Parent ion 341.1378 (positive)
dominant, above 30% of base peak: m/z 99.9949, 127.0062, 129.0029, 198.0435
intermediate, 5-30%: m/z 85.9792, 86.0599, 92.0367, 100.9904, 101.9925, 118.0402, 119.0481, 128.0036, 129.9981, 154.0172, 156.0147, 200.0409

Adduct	[M+H]+
Neutral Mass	340.1302
Formula	C15H21ClN4O3
Fragments	198.0435 C8H9ClN3O+, 154.0172 C6H5ClN3+, 118.0402 C6H4N3+, 86.0599 C4H8NO+
Smiles	O=C(c1nc(N2CCOCC2)ncc1Cl)N1CCC(OC)CC1
Instrument	Bruker timsTOF Pro 2
Collision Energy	60 eV
Ccs	178.4
